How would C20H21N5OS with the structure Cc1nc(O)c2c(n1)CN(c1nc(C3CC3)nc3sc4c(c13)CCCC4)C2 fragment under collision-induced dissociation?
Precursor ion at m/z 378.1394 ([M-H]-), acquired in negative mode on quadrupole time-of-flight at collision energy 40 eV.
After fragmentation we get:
mz,intensity
123.057,311
135.058,21
137.072,527
148.052,216
173.018,21
198.054,57
201.047,27
239.067,23
240.061,250
254.077,183
257.075,85
284.085,25
294.109,515
308.121,22
309.121,27
335.134,58
337.111,37
351.129,249
378.142,999
Ion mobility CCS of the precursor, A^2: 202.5
